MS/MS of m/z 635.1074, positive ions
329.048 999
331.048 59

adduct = [2M+Na]+
formula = C13H11FN4O2S
instrument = Bruker timsTOF Pro 2
collision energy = 40 eV
ccs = 240.3
